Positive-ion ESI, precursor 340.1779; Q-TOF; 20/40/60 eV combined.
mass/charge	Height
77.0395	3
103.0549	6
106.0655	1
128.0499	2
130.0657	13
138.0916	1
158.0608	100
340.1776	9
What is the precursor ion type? [M+H]+. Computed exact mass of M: 339.1695. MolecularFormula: C18H21N5O2. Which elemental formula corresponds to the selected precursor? C18H22N5O2+. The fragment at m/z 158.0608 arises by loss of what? C8H14N4O. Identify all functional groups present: amide, methoxy, benzene ring, indole. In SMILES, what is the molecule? COCCn1nnc2c1CCN(C(=O)c1cn(C)c3ccccc13)C2.
